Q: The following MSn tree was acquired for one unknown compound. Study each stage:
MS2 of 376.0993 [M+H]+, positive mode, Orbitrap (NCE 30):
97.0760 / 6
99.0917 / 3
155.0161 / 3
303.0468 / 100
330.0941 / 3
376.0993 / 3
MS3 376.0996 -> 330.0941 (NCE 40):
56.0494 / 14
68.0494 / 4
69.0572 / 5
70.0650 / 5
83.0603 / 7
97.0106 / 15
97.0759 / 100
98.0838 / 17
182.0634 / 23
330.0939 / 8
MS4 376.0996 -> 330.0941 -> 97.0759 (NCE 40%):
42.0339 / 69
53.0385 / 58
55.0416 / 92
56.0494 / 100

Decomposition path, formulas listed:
C14H22N3O5S2+ -(CH2O2)-> C13H20N3O3S2+ -(C8H11NO3S2)-> C5H9N2+
1. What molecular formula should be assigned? C14H21N3O5S2
2. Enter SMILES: CCNC(=O)CN1CCN(S(=O)(=O)c2cc(C(=O)O)sc2C)CC1
